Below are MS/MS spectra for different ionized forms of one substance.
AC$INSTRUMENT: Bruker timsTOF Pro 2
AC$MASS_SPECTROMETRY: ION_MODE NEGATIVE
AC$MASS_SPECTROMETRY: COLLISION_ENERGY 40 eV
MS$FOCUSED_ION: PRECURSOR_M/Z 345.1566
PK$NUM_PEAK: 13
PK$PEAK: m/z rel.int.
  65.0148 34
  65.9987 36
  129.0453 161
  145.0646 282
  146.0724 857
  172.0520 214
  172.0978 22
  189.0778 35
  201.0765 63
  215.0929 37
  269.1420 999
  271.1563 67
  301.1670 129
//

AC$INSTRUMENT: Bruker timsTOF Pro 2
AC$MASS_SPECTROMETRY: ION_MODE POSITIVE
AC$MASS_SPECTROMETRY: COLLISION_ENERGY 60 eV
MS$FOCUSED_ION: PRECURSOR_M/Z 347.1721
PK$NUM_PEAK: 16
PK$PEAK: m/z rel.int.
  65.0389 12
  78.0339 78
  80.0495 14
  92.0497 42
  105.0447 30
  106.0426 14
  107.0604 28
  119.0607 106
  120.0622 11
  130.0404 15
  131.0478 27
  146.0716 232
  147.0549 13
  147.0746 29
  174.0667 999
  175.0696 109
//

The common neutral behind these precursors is 346.1639 from 345.1566 as [M-H]-; 346.1648 from 347.1721 as [M+H]+.
1. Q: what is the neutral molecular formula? C17H22N4O4
2. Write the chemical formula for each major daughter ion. from the [M+H]+ precursor, 174.0667 C9H8N3O+; 146.0716 C8H8N3+; 92.0497 C6H6N+; 78.0339 C5H4N+
3. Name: 1-{5,7-dimethylpyrazolo[1,5-a]pyrimidine-3-carbonyl}-3-(methoxymethyl)piperidine-3-carboxylic acid
4. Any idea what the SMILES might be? COCC1(C(=O)O)CCCN(C(=O)c2cnn3c(C)cc(C)nc23)C1
